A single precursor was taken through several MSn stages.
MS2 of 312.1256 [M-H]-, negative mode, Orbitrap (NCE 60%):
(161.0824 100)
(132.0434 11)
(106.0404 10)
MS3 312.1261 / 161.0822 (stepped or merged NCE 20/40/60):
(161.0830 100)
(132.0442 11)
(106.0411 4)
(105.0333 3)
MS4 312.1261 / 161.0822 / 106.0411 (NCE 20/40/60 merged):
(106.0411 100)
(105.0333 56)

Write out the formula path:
C16H15FN5O-, minus C8H6FNO gives C8H9N4-, minus C3H5N gives C5H4N3-
formula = C16H16FN5O
smiles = CCc1nc2c(NC(=O)NCc3ccc(F)cc3)cccn2n1
name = 3-{2-ETHYL-[1,2,4]TRIAZOLO[1,5-A]PYRIDIN-8-YL}-1-[(4-FLUOROPHENYL)METHYL]UREA
